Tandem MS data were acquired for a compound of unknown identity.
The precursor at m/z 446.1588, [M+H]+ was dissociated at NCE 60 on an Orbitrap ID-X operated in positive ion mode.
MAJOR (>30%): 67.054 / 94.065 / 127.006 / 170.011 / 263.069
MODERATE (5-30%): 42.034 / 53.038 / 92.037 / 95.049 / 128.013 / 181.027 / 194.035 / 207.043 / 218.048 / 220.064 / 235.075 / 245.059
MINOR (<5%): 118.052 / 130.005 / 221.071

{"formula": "C21H24ClN5O4", "smiles": "n1nc(N2CCCC(C(=O)Nc3cc(OC)c(OC)c(OC)c3)C2)n2cc(Cl)ccc12", "name": "1-{6-CHLORO-[1,2,4]TRIAZOLO[4,3-A]PYRIDIN-3-YL}-N-(3,4,5-TRIMETHOXYPHENYL)PIPERIDINE-3-CARBOXAMIDE"}
